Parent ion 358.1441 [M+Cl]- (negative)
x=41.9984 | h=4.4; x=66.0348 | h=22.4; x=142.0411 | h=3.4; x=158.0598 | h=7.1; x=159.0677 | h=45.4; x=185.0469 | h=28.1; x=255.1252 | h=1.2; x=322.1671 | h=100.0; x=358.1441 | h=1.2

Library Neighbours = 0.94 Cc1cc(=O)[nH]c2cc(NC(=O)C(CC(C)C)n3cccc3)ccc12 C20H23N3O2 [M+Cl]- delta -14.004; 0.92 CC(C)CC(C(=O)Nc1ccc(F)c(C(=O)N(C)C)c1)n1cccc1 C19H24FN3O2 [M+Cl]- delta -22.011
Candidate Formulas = C18H21N5O (+0.3 ppm), C10H23ClFN9 (-0.6 ppm), C10H22F5N5O (+0.8 ppm), C10H25N7O3S (+2.3 ppm); 11 CHNOPSFCl formulas within 5 ppm
Formula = C18H21N5O
Precursor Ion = C18H21ClN5O-
Fragments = 322.1671 C18H20N5O-, 185.0469 C9H5N4O-, 159.0677 C8H7N4-, 158.0598 C8H6N4-, 142.0411 C8H4N3-, 66.0348 C4H4N-, 41.9984 CNO-
Smiles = CC(C)CC(C(=O)Nc1cccc(-c2ncn[nH]2)c1)n1cccc1
Instrument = Orbitrap ID-X, MSn scans merged into one pseudo-MS2
Collision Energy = NCE 15/20/40/60 merged
